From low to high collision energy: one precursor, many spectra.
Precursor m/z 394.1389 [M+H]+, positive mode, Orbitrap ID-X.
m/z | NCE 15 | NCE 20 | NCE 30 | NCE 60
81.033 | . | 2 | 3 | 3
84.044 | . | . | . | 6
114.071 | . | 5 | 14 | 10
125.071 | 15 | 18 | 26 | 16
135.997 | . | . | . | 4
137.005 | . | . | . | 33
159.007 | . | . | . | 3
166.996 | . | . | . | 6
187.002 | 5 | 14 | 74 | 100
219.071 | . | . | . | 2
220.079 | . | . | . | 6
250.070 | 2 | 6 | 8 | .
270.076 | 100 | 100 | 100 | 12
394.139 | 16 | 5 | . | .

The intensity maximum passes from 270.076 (C13H14F2NOS+) at low energy to 187.002 (C8H5F2OS+) at high energy.
What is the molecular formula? C19H21F2N3O2S
Suggested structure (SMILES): Cc1cc(OC2CCCN(C(=O)c3ccccc3SC(F)F)C2)nc(C)n1
